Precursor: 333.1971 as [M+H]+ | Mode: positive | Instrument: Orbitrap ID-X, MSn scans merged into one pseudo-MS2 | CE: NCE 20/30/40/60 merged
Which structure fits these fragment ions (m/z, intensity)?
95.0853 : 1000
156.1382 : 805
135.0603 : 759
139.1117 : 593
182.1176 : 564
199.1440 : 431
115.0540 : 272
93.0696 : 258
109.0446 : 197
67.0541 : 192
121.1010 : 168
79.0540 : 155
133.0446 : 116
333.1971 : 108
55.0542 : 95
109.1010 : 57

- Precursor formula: C19H26FN2O2+
- Give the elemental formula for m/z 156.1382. C9H18NO+
- Loss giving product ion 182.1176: C9H10FN
- From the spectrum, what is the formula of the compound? C19H25FN2O2
- What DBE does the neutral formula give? 8
- Which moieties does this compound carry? urea, benzene ring, aryl fluoride
- What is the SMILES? O=C(NC1CCc2c(F)cccc21)NC1CCCC12CCOCC2
